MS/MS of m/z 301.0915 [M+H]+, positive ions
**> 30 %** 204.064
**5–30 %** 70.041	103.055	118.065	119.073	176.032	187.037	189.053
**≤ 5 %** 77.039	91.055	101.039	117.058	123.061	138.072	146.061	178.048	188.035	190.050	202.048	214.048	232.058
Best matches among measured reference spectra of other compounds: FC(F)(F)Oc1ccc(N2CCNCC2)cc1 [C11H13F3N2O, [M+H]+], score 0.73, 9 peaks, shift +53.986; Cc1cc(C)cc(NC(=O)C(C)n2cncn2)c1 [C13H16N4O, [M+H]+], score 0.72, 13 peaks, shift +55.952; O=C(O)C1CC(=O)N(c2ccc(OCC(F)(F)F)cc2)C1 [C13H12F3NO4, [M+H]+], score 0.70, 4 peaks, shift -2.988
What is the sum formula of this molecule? C12H11F3N4O2
Key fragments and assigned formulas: 204.064 C9H9F3NO+; 178.048 C7H7F3NO+; 176.032 C7H5F3NO+; 118.065 C8H8N+; 70.041 C2H4N3+
Molecular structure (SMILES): C(C)(C(=O)Nc1ccc(OC(F)(F)F)cc1)n1cncn1
Which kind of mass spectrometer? Bruker timsTOF Pro 2
CE: 40 eV
